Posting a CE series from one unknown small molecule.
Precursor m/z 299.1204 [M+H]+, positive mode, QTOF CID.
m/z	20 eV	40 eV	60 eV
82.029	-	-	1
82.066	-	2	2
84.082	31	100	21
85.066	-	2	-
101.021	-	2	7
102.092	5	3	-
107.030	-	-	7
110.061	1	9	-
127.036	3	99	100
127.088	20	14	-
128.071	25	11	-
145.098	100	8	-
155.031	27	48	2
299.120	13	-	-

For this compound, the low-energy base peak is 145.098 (C6H13N2O2+) and the high-energy base peak is 127.036 (C7H5F2+).
Question: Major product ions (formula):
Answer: 155.031 C8H5F2O+, 145.098 C6H13N2O2+, 128.071 C6H10NO2+, 127.088 C6H11N2O+, 127.036 C7H5F2+, 84.082 C5H10N+
Question: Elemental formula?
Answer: C14H16F2N2O3
Question: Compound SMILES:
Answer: O=C(NC1COc2cc(F)cc(F)c21)N1CCCC(O)C1
